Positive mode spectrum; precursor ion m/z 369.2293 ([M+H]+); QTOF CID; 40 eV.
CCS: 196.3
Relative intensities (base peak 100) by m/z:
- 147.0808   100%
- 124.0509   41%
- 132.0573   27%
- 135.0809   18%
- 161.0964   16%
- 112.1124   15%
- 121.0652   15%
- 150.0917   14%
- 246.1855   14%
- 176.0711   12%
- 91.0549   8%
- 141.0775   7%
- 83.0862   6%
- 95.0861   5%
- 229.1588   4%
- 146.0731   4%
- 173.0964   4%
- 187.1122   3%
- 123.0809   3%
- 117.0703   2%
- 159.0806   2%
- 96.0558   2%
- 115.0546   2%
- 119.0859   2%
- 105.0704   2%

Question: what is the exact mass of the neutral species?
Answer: 368.2212
Question: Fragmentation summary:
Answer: 246.1855 C16H24NO+, 161.0964 C11H13O+, 150.0917 C9H12NO+, 147.0808 C10H11O+, 135.0809 C9H11O+, 124.0509 C5H6N3O+, 121.0652 C8H9O+, 112.1124 C7H14N+
Question: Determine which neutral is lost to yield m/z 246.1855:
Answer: C5H5N3O
Question: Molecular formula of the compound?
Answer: C21H28N4O2
Question: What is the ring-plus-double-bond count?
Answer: 10
Question: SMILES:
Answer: O=C(Nc1ccn(C)n1)N1Cc2cc(OC)ccc2CC1C1CCCCC1
